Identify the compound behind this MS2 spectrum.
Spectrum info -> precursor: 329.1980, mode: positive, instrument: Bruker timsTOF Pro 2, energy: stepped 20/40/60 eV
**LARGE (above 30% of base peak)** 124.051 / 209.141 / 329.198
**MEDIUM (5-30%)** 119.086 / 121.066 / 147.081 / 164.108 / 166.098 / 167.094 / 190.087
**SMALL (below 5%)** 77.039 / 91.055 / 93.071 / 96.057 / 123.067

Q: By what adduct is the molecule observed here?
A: [M+H]+
Q: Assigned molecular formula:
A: C18H24N4O2
Q: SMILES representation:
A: Cc1ccc2c(c1)CN(C(=O)Nc1cc(C)n(C(C)C)n1)CCO2
